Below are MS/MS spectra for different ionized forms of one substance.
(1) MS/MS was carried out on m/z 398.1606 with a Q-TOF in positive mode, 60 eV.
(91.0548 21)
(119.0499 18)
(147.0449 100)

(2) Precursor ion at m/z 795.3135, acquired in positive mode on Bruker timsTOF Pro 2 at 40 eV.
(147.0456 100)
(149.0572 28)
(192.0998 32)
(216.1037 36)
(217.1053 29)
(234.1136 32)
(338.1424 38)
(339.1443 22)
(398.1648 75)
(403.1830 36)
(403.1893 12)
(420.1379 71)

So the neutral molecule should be 397.1533 from 398.1606 as [M+H]+, 397.1531 from 795.3135 as [2M+H]+.
1. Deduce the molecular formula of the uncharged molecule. C22H23NO6
2. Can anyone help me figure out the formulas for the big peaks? from the [M+H]+ precursor, 147.0449 C9H7O2+, 119.0499 C8H7O+, 91.0548 C7H7+
3. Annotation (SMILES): O=C(O)CC1c2cc(OC)c(OC)cc2CCN1C(=O)c1ccc2c(c1)CCO2
4. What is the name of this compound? 2-[2-(2,3-dihydro-1-benzofuran-5-carbonyl)-6,7-dimethoxy-1,2,3,4-tetrahydroisoquinolin-1-yl]acetic acid
